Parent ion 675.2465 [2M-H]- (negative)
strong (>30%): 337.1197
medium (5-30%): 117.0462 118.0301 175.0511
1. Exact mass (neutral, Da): 338.1267
2. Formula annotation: C19H18N2O4
3. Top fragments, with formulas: 337.1197 C19H17N2O4-; 175.0511 C9H7N2O2-; 118.0301 C7H4NO-
4. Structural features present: carboxylic acid, amide, nitrile, benzene ring
5. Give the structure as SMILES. c1cc(OCC(=O)NC(CC(=O)O)c2ccc(C)cc2)ccc1C#N
6. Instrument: Bruker timsTOF Pro 2
7. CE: 40 eV
8. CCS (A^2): 252.0
